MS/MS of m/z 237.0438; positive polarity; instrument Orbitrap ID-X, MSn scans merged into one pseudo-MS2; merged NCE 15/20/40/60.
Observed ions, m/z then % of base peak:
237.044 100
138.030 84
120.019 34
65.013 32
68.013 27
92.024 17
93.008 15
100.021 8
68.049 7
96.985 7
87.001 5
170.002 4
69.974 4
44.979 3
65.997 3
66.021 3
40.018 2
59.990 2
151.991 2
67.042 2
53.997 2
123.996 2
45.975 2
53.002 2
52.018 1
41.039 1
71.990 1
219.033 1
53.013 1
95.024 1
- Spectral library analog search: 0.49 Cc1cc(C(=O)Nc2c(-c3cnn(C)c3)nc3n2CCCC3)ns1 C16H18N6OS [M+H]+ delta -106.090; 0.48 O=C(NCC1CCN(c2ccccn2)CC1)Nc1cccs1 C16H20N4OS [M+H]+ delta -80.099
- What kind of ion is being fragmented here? [M+H]+
- neutral_monoisotopic_mass: 236.0368
- Suggest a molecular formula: C9H8N4O2S
- Write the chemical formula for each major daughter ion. 96.985 C3HN2S+; 93.008 C4HN2O+; 65.013 C3HN2+
- Elucidated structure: O=C(O)c1cn(-c2nc(C3CC3)ns2)cn1
